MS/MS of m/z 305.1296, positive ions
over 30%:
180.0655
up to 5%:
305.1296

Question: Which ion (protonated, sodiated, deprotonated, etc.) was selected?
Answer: [M+H]+
Question: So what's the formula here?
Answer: C16H17FN2O3
Question: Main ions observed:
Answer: 180.0655 C9H10NO3+
Question: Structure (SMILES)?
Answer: C(Oc1c(C)n(C)ccc1=O)C(=O)NCc1ccccc1F
Question: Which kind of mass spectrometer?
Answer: Orbitrap ID-X
Question: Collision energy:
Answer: NCE 15%
